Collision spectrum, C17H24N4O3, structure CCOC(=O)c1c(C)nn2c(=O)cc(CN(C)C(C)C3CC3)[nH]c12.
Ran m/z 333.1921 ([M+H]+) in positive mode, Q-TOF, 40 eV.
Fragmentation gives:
# Big peaks [> 30 %]
162.0666 219.0881
# Mid-size peaks [5–30 %]
96.0448 134.0717 164.0809 191.0926 204.0648
# Small peaks [≤ 5 %]
160.0513 176.0453 178.0613 190.0613 265.1301
CCS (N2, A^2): 181.3
